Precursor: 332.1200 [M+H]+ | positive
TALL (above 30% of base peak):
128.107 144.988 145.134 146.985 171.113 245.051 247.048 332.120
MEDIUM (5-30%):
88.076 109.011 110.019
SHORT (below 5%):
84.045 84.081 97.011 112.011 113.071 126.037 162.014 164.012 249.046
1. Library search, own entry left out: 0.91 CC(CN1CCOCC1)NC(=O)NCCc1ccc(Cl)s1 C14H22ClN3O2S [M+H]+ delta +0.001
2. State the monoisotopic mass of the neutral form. 331.1121
3. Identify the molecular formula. C14H22ClN3O2S
4. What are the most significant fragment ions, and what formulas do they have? 245.051 C10H14ClN2OS+; 171.113 C8H15N2O2+; 145.134 C7H17N2O+; 144.988 C6H6ClS+; 128.107 C7H14NO+
5. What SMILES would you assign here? O=C(NCCc1ccc(Cl)s1)NCC(C)N1CCOCC1
6. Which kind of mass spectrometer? Bruker timsTOF Pro 2
7. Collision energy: stepped 20/40/60 eV
8. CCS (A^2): 168.9
